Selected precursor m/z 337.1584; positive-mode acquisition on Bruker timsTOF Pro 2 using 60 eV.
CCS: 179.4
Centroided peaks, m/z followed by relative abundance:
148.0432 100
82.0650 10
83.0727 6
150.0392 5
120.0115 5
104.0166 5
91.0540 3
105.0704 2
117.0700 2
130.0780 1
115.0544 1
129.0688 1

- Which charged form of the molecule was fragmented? [M+H]+
- Assign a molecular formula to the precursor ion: C17H25N2O3S+
- Which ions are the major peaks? 148.0432 C5H10NO2S+, 120.0115 C3H6NO2S+, 104.0166 C3H6NOS+, 83.0727 C5H9N+, 82.0650 C5H8N+
- Class-specific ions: 91.0540 = benzyl/tropylium
- From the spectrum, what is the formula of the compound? C17H24N2O3S
- Rings/DBs: 7
- Which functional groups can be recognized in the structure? amide; tertiary amine; benzene ring
- Translate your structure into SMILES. CC1(C)CN(C(=O)CN2CCS(=O)(=O)CC2)C1c1ccccc1
